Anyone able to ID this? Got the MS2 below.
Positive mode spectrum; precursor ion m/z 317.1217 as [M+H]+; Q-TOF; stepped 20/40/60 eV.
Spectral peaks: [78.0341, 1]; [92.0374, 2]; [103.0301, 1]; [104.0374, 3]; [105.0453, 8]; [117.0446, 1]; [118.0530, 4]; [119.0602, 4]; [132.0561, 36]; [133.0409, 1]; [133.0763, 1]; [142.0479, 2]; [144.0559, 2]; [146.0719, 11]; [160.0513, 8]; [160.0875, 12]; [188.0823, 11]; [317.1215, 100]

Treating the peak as [M+H]+ leaves a neutral of 317.1217 - 1.0073 = 316.1144 Da.
Accurate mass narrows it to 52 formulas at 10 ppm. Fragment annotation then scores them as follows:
C11H12N10O2 -0.1 ppm, 100%
C13H15F3N4O2 -0.9 ppm, 100%
C16H14F2N4O +2.7 ppm, 100%
C16H14F2N4O and C11H12N10O2 tie on the fragments. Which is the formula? C16H14F2N4O (+2.7 ppm, RDBE 11).
Diagnostic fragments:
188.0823 C10H10N3O+, loss of C6H5F2N
160.0513 C8H6N3O+, loss of C8H9F2N
132.0561 C7H6N3+, loss of C9H9F2NO
119.0602 C7H7N2+, loss of C9H8F2N2O
118.0530 C7H6N2+, loss of C9H9F2N2O
104.0374 C6H4N2+, loss of C10H11F2N2O
In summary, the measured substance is CCN(CC(=O)Nc1c(F)cccc1F)c1ccc(C#N)nc1, of composition C16H14F2N4O.
